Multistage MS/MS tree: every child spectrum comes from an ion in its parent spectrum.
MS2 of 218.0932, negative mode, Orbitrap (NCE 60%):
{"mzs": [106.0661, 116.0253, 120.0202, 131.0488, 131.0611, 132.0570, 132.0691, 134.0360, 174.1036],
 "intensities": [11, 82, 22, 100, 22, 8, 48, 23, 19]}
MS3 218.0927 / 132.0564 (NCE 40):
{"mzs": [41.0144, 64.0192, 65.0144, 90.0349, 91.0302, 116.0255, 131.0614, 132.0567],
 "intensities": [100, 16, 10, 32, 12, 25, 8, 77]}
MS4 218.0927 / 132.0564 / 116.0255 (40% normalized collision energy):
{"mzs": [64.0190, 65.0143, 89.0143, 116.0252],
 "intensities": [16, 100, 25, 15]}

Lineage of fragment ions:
C11H12N3O2-, minus C4H6O2 gives C7H6N3-, minus CH4 gives C6H2N3-
1. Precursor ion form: [M-H]-
2. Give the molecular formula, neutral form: C11H13N3O2
3. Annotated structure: Cc1cc(C(=O)O)c2cnn(C(C)C)c2n1
